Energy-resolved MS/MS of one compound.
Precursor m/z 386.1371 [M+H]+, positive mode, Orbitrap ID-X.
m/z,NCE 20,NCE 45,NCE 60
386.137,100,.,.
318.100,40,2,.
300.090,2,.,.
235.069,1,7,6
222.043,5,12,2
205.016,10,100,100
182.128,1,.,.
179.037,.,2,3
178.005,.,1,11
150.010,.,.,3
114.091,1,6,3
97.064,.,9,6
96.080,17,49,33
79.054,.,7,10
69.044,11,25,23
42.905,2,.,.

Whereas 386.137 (C19H21ClN5O2+) is the most intense fragment under gentle conditions, 205.016 (C10H6ClN2O+) prevails under harsh ones.
Formula	C19H20ClN5O2
Smiles	O=C(NC1CC(Cn2ccnc2)CC1O)c1cn[nH]c1-c1ccc(Cl)cc1
